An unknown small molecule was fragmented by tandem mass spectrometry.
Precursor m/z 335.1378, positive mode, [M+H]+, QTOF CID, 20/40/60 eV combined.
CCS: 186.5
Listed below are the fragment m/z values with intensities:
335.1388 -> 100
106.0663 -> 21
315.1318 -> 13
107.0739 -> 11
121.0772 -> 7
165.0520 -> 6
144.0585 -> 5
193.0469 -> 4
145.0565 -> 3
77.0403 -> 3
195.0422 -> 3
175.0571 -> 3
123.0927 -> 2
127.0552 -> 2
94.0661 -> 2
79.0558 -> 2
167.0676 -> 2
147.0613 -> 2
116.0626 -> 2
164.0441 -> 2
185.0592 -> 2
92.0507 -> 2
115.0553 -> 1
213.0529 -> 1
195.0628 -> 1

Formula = C18H17F3N2O
Groups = amide; benzene ring; pyridine; trifluoromethyl
Smiles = Cc1ccc(CNC(=O)C2CC2c2cccc(C(F)(F)F)c2)cn1
